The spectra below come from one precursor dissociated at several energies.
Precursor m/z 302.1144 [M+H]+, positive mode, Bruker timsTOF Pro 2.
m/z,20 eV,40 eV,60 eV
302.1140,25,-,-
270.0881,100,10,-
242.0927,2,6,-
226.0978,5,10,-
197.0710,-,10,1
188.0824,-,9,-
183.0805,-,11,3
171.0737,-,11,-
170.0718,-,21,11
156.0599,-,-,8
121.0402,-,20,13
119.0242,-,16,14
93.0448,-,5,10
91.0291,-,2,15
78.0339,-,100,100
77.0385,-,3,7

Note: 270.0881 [C14H12N3O3+] is the top peak at low CE, replaced by 78.0339 [C5H4N+] once the energy is high.
Fragments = 270.0881 C14H12N3O3+, 226.0978 C13H12N3O+, 170.0718 C10H8N3+, 121.0402 C6H5N2O+, 119.0242 C6H3N2O+, 91.0291 C5H3N2+, 78.0339 C5H4N+
Formula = C15H15N3O4
Smiles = c1ccnc(C(=O)OC)c1NC(=O)c1noc2c1CCCC2
